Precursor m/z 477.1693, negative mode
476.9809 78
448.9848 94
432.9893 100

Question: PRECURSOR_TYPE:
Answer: [M+Cl]-
Question: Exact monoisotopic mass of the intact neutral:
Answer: 442.2005
Question: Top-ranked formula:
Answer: C26H26N4O3
Question: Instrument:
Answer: Orbitrap ID-X
Question: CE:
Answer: 15% (normalized)
